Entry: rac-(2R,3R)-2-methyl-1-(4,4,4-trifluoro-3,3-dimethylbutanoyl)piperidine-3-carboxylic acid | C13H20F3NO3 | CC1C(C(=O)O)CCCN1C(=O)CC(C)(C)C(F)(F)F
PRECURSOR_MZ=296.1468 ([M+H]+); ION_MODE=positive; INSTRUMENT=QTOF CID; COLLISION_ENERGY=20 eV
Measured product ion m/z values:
intense (over 30%): m/z 144.1027 [C7H14NO2+] 296.1475 [C13H21F3NO3+]
moderate (5 to 30%): m/z 126.0920 [C7H12NO+] 153.0524 [C6H8F3O+] 278.1364 [C13H19F3NO2+]
